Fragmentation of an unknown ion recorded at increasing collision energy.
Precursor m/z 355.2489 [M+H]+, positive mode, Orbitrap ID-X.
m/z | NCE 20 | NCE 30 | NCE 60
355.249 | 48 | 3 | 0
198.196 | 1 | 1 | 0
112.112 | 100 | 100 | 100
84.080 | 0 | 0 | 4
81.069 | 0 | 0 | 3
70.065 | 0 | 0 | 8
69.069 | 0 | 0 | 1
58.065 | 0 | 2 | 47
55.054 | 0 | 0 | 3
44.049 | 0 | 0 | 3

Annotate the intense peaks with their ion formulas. 112.112 C7H14N+, 58.065 C3H8N+. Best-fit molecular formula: C21H30N4O. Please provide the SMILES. Cc1ccc2[nH]c(C(=O)N3CCN(CC4CCCCN4C)CC3)cc2c1.
